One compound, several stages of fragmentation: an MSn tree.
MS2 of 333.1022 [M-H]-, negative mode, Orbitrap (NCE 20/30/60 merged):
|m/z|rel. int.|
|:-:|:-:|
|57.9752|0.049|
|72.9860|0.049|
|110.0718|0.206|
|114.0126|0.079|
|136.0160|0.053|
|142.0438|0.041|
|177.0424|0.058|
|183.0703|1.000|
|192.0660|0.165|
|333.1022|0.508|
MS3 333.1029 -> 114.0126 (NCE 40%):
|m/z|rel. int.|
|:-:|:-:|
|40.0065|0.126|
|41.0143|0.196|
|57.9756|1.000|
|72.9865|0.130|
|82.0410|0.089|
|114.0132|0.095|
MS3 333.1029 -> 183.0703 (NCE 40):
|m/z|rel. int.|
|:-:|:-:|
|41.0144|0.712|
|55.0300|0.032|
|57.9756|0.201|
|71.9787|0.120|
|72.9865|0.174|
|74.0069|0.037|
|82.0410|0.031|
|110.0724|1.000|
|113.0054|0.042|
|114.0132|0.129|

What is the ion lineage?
C15H17N4O3S- -(C12H13NO3)-> C3H4N3S-
C15H17N4O3S- -(C8H6O3)-> C7H11N4S-
1. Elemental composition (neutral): C15H18N4O3S
2. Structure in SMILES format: COc1ccc(C(=O)N2CCN(c3nnc(C)s3)CC2)c(O)c1
